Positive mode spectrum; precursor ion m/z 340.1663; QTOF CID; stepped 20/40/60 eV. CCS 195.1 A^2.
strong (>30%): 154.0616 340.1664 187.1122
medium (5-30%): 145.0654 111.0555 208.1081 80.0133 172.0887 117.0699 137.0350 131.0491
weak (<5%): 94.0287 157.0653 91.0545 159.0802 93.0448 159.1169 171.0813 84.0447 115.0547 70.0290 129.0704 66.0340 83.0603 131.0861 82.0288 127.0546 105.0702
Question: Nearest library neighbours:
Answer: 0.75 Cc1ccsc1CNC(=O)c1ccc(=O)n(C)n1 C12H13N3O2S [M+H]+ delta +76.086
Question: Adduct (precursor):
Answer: [M+H]+
Question: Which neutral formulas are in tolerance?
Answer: C19H21N3O3 (+2.2 ppm), C17H26NO4P (-2.7 ppm), C11H25N5O5S (+4.1 ppm), C14H27FNO5P (-6.1 ppm); 44 CHNOPSFCl formulas within 10 ppm
Question: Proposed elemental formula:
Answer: C19H21N3O3
Question: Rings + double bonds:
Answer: 11
Question: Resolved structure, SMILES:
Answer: Cc1c(C(NC(=O)c2ccc(=O)n(C)n2)C(C)C)oc2ccccc12
Question: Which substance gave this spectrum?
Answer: 1-methyl-N-[2-methyl-1-(3-methyl-1-benzofuran-2-yl)propyl]-6-oxo-1,6-dihydropyridazine-3-carboxamide
